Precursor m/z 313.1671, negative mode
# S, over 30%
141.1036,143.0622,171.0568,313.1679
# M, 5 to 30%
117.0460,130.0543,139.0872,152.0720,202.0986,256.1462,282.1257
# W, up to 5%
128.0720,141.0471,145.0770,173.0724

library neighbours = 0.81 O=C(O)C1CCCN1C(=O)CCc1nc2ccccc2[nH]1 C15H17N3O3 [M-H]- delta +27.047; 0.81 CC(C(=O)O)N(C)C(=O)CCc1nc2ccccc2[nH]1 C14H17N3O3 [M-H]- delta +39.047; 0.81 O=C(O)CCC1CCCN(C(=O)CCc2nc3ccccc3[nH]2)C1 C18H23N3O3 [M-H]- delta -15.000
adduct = [M-H]-
formula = C17H22N4O2
fragments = 282.1257 C16H16N3O2-; 171.0568 C10H7N2O-; 152.0720 C8H10NO2-; 143.0622 C9H7N2-; 141.1036 C7H13N2O-
neutral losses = CH5N (methylamine) to 282.1257
groups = amide, benzene ring, piperidine, imidazole
smiles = CNC(=O)C1CCCCN1C(=O)CCc1nc2ccccc2[nH]1
instrument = Bruker timsTOF Pro 2
collision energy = 20/40/60 eV combined
ccs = 171.5
